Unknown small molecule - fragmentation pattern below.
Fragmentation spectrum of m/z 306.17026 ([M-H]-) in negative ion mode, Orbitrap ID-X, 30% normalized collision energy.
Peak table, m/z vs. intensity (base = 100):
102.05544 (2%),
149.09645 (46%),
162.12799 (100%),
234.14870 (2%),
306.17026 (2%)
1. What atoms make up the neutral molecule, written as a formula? C17H25NO4
2. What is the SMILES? CC(Oc1cccc(C(C)(C)C)c1)C(=O)N(C)CCC(=O)O
